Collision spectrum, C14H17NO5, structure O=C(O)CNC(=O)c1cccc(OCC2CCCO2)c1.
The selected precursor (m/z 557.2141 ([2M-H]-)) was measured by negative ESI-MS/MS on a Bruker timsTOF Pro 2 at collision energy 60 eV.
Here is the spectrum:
92.0266 21 = C6H4O-, 93.0344 8 = C6H5O-, 148.0404 7 = C8H6NO2-, 149.0482 3 = C8H7NO2-, 150.0559 53 = C8H8NO2-, 177.0920 100 = C11H13O2-, 234.1136 79 = C13H16NO3-, 278.1031 52 = C14H16NO5-
Collision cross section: 228.8
